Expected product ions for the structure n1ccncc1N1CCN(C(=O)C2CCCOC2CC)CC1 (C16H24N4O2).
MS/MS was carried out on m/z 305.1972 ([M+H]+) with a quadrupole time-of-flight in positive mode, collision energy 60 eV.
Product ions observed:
mz,intensity,formula
71.050,64,C4H7O+
79.030,254,C4H3N2+
93.071,75,C7H9+
95.061,239,C5H7N2+
95.086,245,C7H11+
120.056,82,C6H6N3+
122.072,999,C6H8N3+
133.064,66,C9H9O+
148.088,221,C8H10N3+
149.084,156,C7H9N4+
165.114,72,C8H13N4+
CCS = 173.3
